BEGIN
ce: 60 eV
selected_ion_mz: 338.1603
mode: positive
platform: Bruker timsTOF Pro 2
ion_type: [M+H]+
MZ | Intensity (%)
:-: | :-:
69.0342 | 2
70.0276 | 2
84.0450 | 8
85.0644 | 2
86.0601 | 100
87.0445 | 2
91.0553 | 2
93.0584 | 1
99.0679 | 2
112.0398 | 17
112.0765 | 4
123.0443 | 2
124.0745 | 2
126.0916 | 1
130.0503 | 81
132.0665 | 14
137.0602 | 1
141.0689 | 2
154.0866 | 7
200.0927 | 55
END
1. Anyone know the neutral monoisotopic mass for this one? 337.1525
2. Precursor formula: C17H24NO6+
3. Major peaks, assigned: 200.0927 C9H14NO4+; 130.0503 C5H8NO3+; 86.0601 C4H8NO+
4. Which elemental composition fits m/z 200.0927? C9H14NO4+
5. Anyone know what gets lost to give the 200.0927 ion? C8H10O2
6. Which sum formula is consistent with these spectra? C17H23NO6
7. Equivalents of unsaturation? 7
8. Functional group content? carboxylic acid, amide, benzene ring, morpholine
9. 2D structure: CCOc1ccccc1OCCCC(=O)N1CCOCC1C(=O)O
